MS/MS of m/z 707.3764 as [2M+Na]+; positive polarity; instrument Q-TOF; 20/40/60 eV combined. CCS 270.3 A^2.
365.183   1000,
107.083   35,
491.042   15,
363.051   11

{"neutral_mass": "342.1943", "formula": "C20H26N2O3", "name": "2-(methoxymethyl)-N-[2-(5-methylfuran-2-yl)-2-(pyrrolidin-1-yl)ethyl]benzamide", "smiles": "c1(C(CNC(=O)c2ccccc2COC)N2CCCC2)ccc(C)o1"}
